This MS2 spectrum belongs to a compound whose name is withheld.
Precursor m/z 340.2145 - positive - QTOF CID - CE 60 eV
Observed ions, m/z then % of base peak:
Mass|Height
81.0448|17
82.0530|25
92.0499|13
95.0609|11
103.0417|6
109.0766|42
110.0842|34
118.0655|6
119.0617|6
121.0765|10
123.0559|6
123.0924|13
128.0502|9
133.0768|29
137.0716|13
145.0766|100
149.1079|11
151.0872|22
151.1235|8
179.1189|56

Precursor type [M+H]+; M(neutral) = 340.2145 - 1.0073 = 339.2072 Da.
Got 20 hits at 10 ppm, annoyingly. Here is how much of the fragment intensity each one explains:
C16H26FN5O2 +0.5 ppm, 98%
C17H30N3O2P -1.0 ppm, 98%
C19H25N5O +3.9 ppm, 100%
C16H29N5OS -6.1 ppm, 98%
Equal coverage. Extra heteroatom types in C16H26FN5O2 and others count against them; C19H25N5O stands (+3.9 ppm, RDBE 10).
MS2 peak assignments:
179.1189 C10H15N2O+, loss of C9H11N3
151.0872 C8H11N2O+, loss of C11H15N3
145.0766 C9H9N2+, loss of C10H17N3O
133.0768 C8H9N2+, loss of C11H17N3O
110.0842 C6H10N2+, loss of C13H16N3O
109.0766 C6H9N2+, loss of C13H17N3O
82.0530 C4H6N2+, loss of C15H20N3O
Annotation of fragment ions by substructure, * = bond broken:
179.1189 *C1CCCOC1c1nccn1CC
145.0766 *Cc1nc2ccccc2n1C
133.0768 *c1nc2ccccc2n1C
110.0842 *C(*)c1nccn1CC
Assigned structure CCn1ccnc1C1OCCCC1NCc1nc2ccccc2n1C; molecular formula C19H25N5O.
